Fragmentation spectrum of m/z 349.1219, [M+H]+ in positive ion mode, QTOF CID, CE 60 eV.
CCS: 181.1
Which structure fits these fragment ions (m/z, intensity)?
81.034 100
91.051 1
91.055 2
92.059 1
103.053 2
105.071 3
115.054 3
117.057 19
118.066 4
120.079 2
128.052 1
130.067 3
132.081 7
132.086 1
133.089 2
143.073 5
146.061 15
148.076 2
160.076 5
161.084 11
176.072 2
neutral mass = 348.1144
precursor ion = C17H21N2O4S+
formula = C17H20N2O4S
rdbe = 9
smiles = CCN(Cc1ccoc1)S(=O)(=O)c1ccc2c(c1)C(C)(C)C(=O)N2
name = N-ethyl-N-[(furan-3-yl)methyl]-3,3-dimethyl-2-oxo-2,3-dihydro-1H-indole-5-sulfonamide
